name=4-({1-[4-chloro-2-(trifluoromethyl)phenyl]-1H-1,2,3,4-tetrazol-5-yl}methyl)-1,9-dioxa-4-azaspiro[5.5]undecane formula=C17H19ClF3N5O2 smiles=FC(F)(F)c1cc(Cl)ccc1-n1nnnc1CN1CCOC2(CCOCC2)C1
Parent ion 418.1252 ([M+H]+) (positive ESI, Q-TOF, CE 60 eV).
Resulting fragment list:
[97.0650 100] [C6H9O+]
[170.1181 97] [C9H16NO2+]
[67.0546 22] [C5H7+]
[110.0968 16] [C7H12N+]
[79.0544 16] [C6H7+]
[69.0702 12] [C5H9+]
[140.1077 12] [C8H14NO+]
[72.0809 12] [C4H10N+]
[86.0601 7] [C4H8NO+]
[70.0656 6] [C4H8N+]
[77.0390 5] [C6H5+]
[126.0918 5] [C7H12NO+]
[112.0757 4] [C6H10NO+]
[94.0650 3] [C6H8N+]
[99.0806 3] [C6H11O+]
[83.0492 3] [C5H7O+]
